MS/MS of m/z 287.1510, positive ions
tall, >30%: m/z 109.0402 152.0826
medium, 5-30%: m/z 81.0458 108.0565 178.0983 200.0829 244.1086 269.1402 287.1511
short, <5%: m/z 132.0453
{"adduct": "[M+H]+", "neutral_mass": "286.1430", "candidate_formulas": "C9H24Cl2N6 (-0.8 ppm), C15H18N4O2 (+2.6 ppm), C15H26OS2 (+4.2 ppm), C14H22O6 (+7.3 ppm), C12H22N4O2S (-9.2 ppm); 22 CHNOPSFCl formulas within 10 ppm", "formula": "C15H18N4O2", "neutral_losses": "H2O (water) to 269.1402", "rdbe": "9", "smiles": "Cn1cnc(C(=O)N2CCN(c3ccccc3O)CC2)c1", "instrument": "Bruker timsTOF Pro 2", "collision_energy": "20/40/60 eV combined", "ccs": "169.2"}
